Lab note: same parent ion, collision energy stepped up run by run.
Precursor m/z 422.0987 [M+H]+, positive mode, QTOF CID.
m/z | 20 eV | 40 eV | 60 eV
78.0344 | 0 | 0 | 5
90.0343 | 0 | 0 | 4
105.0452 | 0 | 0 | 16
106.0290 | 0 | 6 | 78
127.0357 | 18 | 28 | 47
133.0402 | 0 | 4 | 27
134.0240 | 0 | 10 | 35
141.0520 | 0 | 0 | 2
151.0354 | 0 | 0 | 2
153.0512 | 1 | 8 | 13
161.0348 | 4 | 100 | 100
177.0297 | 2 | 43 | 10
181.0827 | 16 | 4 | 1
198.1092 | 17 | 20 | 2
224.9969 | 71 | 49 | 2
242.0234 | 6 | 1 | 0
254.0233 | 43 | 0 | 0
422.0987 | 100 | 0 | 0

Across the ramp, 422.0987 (C19H18F2N3O4S+) is the base peak at the low end and 161.0348 (C8H5N2O2+) at the high end.
{"fragments": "254.0233 C9H8N3O4S+, 224.9969 C8H5N2O4S+, 198.1092 C11H14F2N+, 181.0827 C11H11F2+, 161.0348 C8H5N2O2+, 153.0512 C9H7F2+, 127.0357 C7H5F2+", "formula": "C19H17F2N3O4S", "smiles": "c1cc(F)cc(F)c1C1CCCCN1S(=O)(=O)c1ccc2[nH]c(=O)[nH]c(=O)c2c1"}
